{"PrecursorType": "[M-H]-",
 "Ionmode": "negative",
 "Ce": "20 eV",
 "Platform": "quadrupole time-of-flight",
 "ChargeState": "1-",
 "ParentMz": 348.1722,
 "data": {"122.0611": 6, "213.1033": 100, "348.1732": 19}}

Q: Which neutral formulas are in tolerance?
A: C14H23N9S (-0.7 ppm), C21H23N3O2 (+1.3 ppm), C16H26F3N3S (-1.4 ppm), C16H24ClN7 (+3.7 ppm), C14H28FN5S2 (+7.0 ppm); 39 CHNOPSFCl formulas within 10 ppm
Q: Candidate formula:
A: C21H23N3O2
Q: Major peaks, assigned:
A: 213.1033 C13H13N2O-; 122.0611 C7H8NO-
Q: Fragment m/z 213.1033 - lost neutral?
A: C8H9NO
Q: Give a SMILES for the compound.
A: Cc1cc(C)c(CNC(=O)c2cc(C(C)C)nc3ccccc23)c(=O)[nH]1
